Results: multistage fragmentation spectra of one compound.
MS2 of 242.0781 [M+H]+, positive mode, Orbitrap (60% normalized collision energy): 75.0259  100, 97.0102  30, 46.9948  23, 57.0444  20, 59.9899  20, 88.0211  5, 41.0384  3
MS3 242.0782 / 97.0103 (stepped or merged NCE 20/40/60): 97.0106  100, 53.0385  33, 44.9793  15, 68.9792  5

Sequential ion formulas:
C10H16N3S2+, minus C5H11N3S gives C5H5S+
Q: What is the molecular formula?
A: C10H15N3S2
Q: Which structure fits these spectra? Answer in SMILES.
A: CCSC1=NCN(Cc2cccs2)CN1
